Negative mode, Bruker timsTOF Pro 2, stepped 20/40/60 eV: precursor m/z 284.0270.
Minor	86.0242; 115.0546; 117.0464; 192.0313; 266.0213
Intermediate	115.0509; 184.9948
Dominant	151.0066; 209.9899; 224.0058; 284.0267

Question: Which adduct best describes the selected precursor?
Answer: [M-H]-
Question: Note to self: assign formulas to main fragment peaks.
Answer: 224.0058 C9H7ClN3S-, 209.9899 C8H5ClN3S-
Question: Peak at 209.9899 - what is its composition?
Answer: C8H5ClN3S-
Question: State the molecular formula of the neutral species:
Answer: C11H12ClN3O2S
Question: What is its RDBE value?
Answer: 7
Question: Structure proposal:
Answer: OCC(O)CNc1nnc(-c2ccccc2Cl)s1
